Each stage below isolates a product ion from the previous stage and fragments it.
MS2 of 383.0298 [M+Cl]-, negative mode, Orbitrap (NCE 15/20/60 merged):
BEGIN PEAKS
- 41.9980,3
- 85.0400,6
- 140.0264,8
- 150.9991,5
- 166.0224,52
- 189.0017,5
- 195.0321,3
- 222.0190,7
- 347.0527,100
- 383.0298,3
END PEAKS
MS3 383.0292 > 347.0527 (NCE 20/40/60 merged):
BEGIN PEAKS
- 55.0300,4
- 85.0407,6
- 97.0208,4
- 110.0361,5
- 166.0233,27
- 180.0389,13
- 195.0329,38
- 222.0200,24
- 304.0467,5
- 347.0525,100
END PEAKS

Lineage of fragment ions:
C13H12Cl2F3N4O2- -(ClH)-> C13H11ClF3N4O2-
1. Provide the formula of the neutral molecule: C13H12ClF3N4O2
2. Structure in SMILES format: Cc1ccc(NC(=O)Cn2nc(C(F)(F)F)n(C)c2=O)cc1Cl
